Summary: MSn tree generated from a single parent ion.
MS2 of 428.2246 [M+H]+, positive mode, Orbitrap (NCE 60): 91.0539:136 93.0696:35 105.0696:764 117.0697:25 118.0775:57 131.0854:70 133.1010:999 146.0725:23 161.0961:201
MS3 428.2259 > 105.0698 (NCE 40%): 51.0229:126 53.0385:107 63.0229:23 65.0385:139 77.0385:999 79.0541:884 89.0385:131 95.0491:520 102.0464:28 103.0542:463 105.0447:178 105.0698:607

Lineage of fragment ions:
C25H34NO3S+ -(C17H25NO3S)-> C8H9+
Chemical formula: C25H33NO3S. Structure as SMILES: CC(C)c1ccc(CN(C(=O)c2ccc(C(C)(C)C)cc2)C2CCS(=O)(=O)C2)cc1. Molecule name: 4-tert-butyl-N-(1,1-dioxidotetrahydrothiophen-3-yl)-N-[4-(propan-2-yl)benzyl]benzamide.
